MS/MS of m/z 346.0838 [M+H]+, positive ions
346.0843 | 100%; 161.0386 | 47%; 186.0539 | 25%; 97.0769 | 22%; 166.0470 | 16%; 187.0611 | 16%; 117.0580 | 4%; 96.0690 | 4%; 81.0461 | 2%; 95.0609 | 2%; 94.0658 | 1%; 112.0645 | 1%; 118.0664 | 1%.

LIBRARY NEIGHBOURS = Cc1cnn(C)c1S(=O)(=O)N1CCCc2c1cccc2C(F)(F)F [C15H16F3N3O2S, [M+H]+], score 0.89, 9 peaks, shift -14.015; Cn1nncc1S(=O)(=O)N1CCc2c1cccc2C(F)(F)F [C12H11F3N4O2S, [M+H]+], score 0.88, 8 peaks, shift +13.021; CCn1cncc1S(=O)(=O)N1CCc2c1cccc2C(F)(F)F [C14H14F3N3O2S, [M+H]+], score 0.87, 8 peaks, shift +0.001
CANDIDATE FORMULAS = C17H16FN3S2 (-1.3 ppm), C14H14F3N3O2S (+1.9 ppm), C13H16ClF4NO3 (+3.0 ppm), C11H13ClF5N5 (-4.2 ppm), C14H20ClN3OS2 (+8.4 ppm); 97 CHNOPSFCl formulas within 10 ppm
FORMULA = C14H14F3N3O2S
PRECURSOR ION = C14H15F3N3O2S+
SMILES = Cc1cnn(C)c1S(=O)(=O)N1CCc2c1cccc2C(F)(F)F
INSTRUMENT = Bruker timsTOF Pro 2
COLLISION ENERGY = stepped 20/40/60 eV
CCS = 168.2
